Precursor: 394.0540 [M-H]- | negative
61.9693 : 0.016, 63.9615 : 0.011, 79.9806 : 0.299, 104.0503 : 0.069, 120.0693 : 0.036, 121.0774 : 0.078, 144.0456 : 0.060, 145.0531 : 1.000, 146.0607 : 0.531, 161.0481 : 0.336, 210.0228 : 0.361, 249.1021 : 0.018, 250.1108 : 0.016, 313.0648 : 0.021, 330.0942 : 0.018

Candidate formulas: C16H17N3O5S2 (+0.8 ppm), C21H11F2NO5 (+1.9 ppm), C11H21Cl2FN3O5P (+8.3 ppm), C17H15F2N3O2S2 (+9.9 ppm); 187 CHNOPSFCl formulas within 10 ppm
Best-fit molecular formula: C16H17N3O5S2
What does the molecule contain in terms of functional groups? lactam; aniline nitrogen; sulfonamide; benzene ring
Molecular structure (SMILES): NS(=O)(=O)Cc1ccc(NS(=O)(=O)c2ccc3c(c2)CCC(=O)N3)cc1
Which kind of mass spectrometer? Bruker timsTOF Pro 2
Energy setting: 60 eV
Collision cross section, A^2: 193.4
